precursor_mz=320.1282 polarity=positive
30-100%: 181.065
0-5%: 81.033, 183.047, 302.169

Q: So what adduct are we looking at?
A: [M+H]+
Q: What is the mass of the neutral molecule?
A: 319.1208
Q: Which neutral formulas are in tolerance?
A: C20H17NO3 (+0.3 ppm), C9H22FN3O6S (-1.3 ppm), C13H17N7OS (-1.9 ppm), C9H20ClF2N5O3 (-4.2 ppm); 24 CHNOPSFCl formulas within 5 ppm
Q: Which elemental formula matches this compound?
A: C20H17NO3
Q: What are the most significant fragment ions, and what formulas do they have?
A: 181.065 C13H9O+
Q: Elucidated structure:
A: C1(CC(=O)NCc2ccco2)c2ccccc2Oc2ccccc21
Q: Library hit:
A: N-(furan-2-ylmethyl)-2-(9H-xanthen-9-yl)acetamide
Q: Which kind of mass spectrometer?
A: Orbitrap ID-X
Q: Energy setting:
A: NCE 15%
